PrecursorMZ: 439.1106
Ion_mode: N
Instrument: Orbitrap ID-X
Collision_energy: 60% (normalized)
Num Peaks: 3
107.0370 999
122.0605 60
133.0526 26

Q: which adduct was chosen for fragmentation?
[M+HCOO]-
Possible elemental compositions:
C13H24F2O9S (+3.8 ppm), C12H25F2N2O6PS (-3.8 ppm), C19H17F3N2O4 (-4.2 ppm), C12H17ClF6N6 (+4.2 ppm), C14H23ClF4N2O2S (+4.8 ppm); 94 CHNOPSFCl formulas within 5 ppm
State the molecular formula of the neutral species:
C19H17F3N2O4
Write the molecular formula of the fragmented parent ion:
C20H18F3N2O6-
Structure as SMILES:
C(=O)(NCC1CN(c2ccc(OC)cc2)C(=O)O1)c1cccc(C(F)(F)F)c1
